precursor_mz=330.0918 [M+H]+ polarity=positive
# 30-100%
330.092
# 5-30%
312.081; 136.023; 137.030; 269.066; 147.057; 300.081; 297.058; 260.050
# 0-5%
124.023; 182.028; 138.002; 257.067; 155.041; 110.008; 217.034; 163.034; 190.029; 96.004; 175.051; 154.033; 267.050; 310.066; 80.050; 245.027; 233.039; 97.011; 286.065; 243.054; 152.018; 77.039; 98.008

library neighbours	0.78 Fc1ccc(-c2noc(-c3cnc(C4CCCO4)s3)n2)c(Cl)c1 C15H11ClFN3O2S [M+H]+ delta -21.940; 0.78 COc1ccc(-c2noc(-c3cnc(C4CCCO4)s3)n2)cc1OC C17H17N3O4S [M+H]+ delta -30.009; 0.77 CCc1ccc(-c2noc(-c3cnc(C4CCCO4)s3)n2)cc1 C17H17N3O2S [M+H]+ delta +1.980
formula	C16H15N3O3S
fragments	312.081 C16H14N3O2S+; 300.081 C15H14N3O2S+; 147.057 C8H7N2O+; 137.030 C7H7NS+; 136.023 C7H6NS+
smiles	C1(c2ncc(-c3nc(-c4ccc(OC)cc4)no3)s2)CCCO1
instrument	Bruker timsTOF Pro 2
collision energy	stepped 20/40/60 eV
